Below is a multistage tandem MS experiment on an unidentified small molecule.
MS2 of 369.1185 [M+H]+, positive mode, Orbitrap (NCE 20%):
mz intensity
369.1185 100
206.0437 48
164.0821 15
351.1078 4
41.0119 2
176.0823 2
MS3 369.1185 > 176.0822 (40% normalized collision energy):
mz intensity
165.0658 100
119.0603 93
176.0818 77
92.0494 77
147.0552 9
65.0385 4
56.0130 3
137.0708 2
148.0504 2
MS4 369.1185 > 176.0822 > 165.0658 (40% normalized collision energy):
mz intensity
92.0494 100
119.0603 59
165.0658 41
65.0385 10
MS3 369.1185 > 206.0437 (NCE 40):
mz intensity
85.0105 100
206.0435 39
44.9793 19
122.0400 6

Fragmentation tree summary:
C19H18FN4OS+ -(C10H8FNS)-> C9H10N3O+
C19H18FN4OS+ -(C8H9N3O)-> C11H9FNS+
Q: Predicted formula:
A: C19H17FN4OS
Q: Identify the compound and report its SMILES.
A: O=C(NCCc1csc(-c2ccc(F)cc2)n1)c1cc2c(nn1)CCC2
